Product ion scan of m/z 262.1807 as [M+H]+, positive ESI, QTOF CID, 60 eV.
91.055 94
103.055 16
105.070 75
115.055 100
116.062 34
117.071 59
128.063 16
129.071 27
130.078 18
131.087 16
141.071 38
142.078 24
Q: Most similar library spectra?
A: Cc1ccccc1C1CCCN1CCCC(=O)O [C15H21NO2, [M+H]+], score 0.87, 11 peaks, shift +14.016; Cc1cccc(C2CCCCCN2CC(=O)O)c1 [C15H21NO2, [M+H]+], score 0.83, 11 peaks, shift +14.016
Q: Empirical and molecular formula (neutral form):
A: C16H23NO2
Q: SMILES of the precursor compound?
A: Cc1ccccc1C1(C(=O)NC(C)C)CCOCC1
